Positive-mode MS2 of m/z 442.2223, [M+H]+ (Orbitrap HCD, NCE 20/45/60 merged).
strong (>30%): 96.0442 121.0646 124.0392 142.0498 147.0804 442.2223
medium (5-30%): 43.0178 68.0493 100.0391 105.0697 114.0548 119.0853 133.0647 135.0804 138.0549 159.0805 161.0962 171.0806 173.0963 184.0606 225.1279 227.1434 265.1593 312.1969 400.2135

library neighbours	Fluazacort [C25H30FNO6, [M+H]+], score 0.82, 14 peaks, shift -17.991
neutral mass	441.2151
formula	C25H31NO6
precursor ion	C25H32NO6+
class	Lipids and lipid-like molecules > Steroids and steroid derivatives > Pregnane steroids
smiles	CC(=O)OCC(=O)C12N=C(C)OC1CC1C3CCC4=CC(=O)C=CC4(C)C3C(O)CC12C
name	Deflazacort
